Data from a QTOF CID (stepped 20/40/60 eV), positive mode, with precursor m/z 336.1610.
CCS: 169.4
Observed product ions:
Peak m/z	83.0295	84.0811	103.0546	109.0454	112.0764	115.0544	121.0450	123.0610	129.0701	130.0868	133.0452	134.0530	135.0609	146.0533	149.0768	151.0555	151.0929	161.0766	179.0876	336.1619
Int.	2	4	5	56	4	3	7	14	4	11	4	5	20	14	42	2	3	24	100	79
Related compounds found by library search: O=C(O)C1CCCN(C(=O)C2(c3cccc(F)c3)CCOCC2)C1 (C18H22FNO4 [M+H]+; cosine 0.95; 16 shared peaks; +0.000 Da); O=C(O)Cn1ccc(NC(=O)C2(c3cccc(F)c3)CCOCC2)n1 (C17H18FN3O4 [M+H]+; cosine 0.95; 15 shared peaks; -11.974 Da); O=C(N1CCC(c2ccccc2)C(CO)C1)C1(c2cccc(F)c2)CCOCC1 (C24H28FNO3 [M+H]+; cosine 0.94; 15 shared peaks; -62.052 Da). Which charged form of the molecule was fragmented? [M+H]+. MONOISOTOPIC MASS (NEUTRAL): 335.1533. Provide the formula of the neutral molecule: C18H22FNO4. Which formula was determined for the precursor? C18H23FNO4+. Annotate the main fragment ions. 179.0876 C11H12FO+; 161.0766 C11H10F+; 149.0768 C10H10F+; 135.0609 C9H8F+; 109.0454 C7H6F+. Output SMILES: CC1(C(=O)O)CCN(C(=O)C2(c3cccc(F)c3)CCOCC2)C1. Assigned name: 1-[4-(3-fluorophenyl)oxane-4-carbonyl]-3-methylpyrrolidine-3-carboxylic acid.
